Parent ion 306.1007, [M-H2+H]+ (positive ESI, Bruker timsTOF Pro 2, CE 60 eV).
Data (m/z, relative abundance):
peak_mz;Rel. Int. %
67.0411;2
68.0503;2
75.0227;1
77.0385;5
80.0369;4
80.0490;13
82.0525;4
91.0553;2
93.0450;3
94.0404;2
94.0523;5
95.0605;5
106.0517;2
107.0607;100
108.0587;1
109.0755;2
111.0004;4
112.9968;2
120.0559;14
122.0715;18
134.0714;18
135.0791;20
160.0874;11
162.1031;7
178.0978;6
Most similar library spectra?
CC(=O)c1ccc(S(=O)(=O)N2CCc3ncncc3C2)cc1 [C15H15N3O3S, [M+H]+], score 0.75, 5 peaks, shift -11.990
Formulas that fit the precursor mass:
C7H20Cl2FN7O (+0.1 ppm), C15H18ClN3O2 (+1.0 ppm), C18H14FN3O (-9.8 ppm); 42 CHNOPSFCl formulas within 10 ppm
Best-fit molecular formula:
C15H18ClN3O2
Q: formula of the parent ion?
C15H17ClN3O2+
Give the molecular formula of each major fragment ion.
135.0791 C9H11O+, 134.0714 C7H8N3+, 107.0607 C6H7N2+
What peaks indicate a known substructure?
77.0385 = phenyl
Structure, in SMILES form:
OC(COc1ccccc1Cl)CN1CCn2cncc2C1
